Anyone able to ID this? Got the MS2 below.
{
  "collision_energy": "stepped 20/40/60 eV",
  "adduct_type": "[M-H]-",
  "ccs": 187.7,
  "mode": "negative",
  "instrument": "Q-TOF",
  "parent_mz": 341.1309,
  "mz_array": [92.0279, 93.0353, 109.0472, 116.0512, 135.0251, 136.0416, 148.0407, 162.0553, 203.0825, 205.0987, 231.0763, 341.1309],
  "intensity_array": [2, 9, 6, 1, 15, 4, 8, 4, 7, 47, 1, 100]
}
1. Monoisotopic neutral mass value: 342.1380
2. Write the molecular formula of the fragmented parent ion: C19H18FN2O3-
3. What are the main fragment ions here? 205.0987 C11H13N2O2-; 148.0407 C8H6NO2-; 135.0251 C8H4FO-
4. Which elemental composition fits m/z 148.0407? C8H6NO2-
5. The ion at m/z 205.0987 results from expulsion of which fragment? C8H5FO
6. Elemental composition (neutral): C19H19FN2O3
7. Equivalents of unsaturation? 11
8. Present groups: amide; phenol; benzene ring; piperazine; aryl fluoride
9. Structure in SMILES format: O=C(Cc1ccccc1F)N1CCN(C(=O)c2cccc(O)c2)CC1
